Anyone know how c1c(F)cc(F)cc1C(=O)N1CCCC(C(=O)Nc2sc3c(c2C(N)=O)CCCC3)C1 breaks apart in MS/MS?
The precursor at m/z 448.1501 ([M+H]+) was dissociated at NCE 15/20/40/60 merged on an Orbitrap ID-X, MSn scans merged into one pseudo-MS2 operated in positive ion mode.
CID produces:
mz <- c(63.0228, 67.0541, 84.0807, 95.0491, 137.0420, 141.0146, 149.0419, 180.0478, 204.0842, 206.0271, 218.0634, 218.0999, 224.0881, 232.0791, 234.0584, 246.0946, 256.0790, 260.0737, 274.0895, 431.1235)
rel_int <- c(5, 10, 4, 19, 7, 100, 5, 5, 3, 2, 2, 3, 9, 2, 3, 14, 3, 2, 22, 59)
assignment <- c("C5H3+", "C5H7+", "C5H10N+", "C6H7O+", "C8H9S+", "C7H3F2O+", "C9H9S+", "C9H10NOS+", "C12H14NS+", "C10H8NO2S+", "C12H12NOS+", "C13H16NS+", "C12H12F2NO+", "C13H14NOS+", "C12H12NO2S+", "C14H16NOS+", "C15H14NOS+", "C14H14NO2S+", "C15H16NO2S+", "C22H21F2N2O3S+")
